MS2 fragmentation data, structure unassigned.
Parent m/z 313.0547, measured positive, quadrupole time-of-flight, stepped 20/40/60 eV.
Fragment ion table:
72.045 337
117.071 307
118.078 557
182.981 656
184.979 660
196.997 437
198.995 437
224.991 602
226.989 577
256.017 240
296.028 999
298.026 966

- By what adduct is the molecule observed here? [M+H]+
- Neutral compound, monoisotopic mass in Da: 312.0473
- State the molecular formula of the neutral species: C13H17BrN2O2
- Ring/double-bond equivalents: 6
- Identify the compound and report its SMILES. Cc1cc(CCC(=O)NCCC(N)=O)ccc1Br
